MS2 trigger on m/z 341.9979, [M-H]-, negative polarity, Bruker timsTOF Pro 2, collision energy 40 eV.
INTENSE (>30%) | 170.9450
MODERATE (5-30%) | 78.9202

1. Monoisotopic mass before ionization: 343.0055
2. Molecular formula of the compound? C13H14BrNO5
3. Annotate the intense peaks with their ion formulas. 170.9450 C6H4BrO-; 78.9202 Br-
4. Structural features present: carboxylic acid, amide, benzene ring, morpholine, aryl bromide
5. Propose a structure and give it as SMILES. O=C(O)C1COCCN1C(=O)COc1ccc(Br)cc1
